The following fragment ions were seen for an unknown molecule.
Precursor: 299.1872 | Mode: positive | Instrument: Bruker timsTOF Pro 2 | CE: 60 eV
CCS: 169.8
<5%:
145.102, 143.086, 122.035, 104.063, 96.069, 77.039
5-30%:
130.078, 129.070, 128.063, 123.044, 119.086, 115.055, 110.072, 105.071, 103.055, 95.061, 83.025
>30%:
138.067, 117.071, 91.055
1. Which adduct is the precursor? [M+H]+
2. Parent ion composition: C17H23N4O+
3. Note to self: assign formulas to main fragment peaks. 138.067 C6H8N3O+, 117.071 C9H9+, 115.055 C9H7+, 110.072 C5H8N3+, 91.055 C7H7+
4. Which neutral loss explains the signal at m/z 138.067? C11H15N
5. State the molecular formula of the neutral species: C17H22N4O
6. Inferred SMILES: Cc1cc(NC(=O)N2CCCc3ccccc3CC2)n(C)n1
7. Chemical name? N-(1,3-dimethyl-1H-pyrazol-5-yl)-1,2,3,4,5,6-hexahydro-3-benzazocine-3-carboxamide
